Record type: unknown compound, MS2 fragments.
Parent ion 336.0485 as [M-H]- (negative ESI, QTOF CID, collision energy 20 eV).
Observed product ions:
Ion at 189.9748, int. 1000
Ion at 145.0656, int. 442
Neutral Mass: 337.0555
Formula: C14H15N3O3S2
Smiles: O=S(N)(=O)c1cnc(N2CC=C(c3ccc(O)cc3)CC2)s1
Name: 2-[4-(4-hydroxyphenyl)-1,2,3,6-tetrahydropyridin-1-yl]-1,3-thiazole-5-sulfonamide
